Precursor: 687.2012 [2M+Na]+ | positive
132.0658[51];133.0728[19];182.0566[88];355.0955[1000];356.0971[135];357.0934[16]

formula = C14H16N6O2S
instrument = Bruker timsTOF Pro 2
collision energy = 60 eV
ccs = 254.9
